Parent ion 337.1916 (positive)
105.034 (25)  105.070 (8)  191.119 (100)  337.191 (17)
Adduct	[M+H]+
Formula	C21H24N2O2
Fragments	191.119 C11H15N2O+, 105.070 C8H9+, 105.034 C7H5O+
Smiles	CC(CC(=O)N1CCN(C(=O)c2ccccc2)CC1)c1ccccc1
Instrument	Bruker timsTOF Pro 2
Collision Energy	20 eV
Ccs	183.2
